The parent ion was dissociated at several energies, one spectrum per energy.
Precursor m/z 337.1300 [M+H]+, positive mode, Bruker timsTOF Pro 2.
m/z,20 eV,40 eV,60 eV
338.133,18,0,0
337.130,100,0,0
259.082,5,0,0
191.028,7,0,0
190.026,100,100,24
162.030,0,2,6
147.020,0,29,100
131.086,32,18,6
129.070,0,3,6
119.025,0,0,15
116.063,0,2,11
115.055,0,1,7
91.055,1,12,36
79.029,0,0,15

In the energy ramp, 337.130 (C18H17N4O3+) starts as the base peak and 147.020 (C7H3N2O2+) ends as it.
What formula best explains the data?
C18H16N4O3
What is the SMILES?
O=C(c1cnc2[nH]c(=O)[nH]c(=O)c2c1)N1CCCC1c1ccccc1
